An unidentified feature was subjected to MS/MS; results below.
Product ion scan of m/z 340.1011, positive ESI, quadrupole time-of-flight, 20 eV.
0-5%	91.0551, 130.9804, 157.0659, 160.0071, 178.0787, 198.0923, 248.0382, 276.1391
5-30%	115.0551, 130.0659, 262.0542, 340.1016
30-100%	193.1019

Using [M+H]+, the arithmetic 340.1011 - 1.0073 gives 339.0938 Da for M.
Accurate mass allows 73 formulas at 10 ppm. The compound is C19H17NO3S (+2.7 ppm, 12 rings plus double bonds).
Interpreting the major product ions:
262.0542 C13H12NO3S+, loss of benzene (C6H6)
193.1019 C15H13+, loss of C4H5NO3S
178.0787 C14H10+, loss of C5H8NO3S
130.0659 C9H8N+, loss of C10H10O3S
115.0551 C9H7+, loss of C10H11NO3S
Each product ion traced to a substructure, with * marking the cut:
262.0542 *C1CN(S(=O)(=O)c2ccco2)Cc2ccccc21
193.1019 *Cc1ccccc1C(C*)c1ccccc1
130.0659 *C1CN(*)Cc2ccccc21
The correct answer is 2-(furan-2-sulfonyl)-4-phenyl-1,2,3,4-tetrahydroisoquinoline, C19H17NO3S, SMILES O=S(=O)(c1ccco1)N1Cc2ccccc2C(c2ccccc2)C1.
